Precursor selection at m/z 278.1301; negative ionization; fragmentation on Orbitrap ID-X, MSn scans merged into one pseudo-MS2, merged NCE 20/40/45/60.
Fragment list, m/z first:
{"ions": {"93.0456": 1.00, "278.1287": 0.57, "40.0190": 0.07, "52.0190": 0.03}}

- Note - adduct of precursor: [M-H]-
- What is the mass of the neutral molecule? 279.1372
- So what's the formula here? C17H17N3O
- Main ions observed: 93.0456 C5H5N2-; 52.0190 C3H2N-
- Neutral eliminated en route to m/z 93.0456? C12H11NO
- Which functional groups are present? ketone, benzene ring, indole, imidazole
- Any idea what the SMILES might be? Cn1cc(C(=O)C2CCc3nc[nH]c3C2)c2ccccc21
- What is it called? Ramosetron
